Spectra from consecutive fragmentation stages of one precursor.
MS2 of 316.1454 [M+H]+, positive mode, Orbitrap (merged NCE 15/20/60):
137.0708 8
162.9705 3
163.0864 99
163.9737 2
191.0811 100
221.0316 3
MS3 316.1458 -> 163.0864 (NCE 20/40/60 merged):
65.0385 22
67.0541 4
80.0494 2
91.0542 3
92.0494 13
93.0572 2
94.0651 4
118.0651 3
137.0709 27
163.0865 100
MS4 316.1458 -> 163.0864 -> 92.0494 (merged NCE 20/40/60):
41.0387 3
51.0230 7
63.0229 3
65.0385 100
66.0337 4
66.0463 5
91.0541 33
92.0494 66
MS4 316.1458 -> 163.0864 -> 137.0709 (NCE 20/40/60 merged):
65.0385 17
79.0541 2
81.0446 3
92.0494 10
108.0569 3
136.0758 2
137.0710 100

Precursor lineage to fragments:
C17H19FN3O2+ -(C8H8FNO)-> C9H11N2O+ -(C3H5NO)-> C6H6N+
C17H19FN3O2+ -(C8H8FNO)-> C9H11N2O+ -(C2H2)-> C7H9N2O+
Question: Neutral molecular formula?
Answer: C17H18FN3O2
Question: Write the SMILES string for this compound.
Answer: Cc1ccc(F)cc1NC(=O)C(C)n1nc2c(cc1=O)CCC2
